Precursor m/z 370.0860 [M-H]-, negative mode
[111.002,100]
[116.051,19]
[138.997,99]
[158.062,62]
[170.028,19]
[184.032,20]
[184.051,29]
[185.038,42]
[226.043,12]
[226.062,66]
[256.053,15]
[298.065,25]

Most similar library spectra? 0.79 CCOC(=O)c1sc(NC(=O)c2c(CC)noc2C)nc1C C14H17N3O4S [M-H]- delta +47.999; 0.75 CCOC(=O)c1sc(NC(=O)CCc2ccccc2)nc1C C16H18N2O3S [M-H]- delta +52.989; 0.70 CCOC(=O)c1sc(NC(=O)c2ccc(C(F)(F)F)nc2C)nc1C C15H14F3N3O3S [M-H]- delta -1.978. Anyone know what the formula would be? C18H17N3O4S. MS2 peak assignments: 298.065 C15H12N3O2S-, 185.038 C7H9N2O2S-, 158.062 C10H8NO-, 138.997 C5H3N2OS-, 111.002 C4H3N2S-. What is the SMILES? CCOC(=O)c1sc(NC(=O)c2c(-c3ccccc3)noc2C)nc1C. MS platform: Bruker timsTOF Pro 2. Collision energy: 40 eV. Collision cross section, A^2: 193.4.
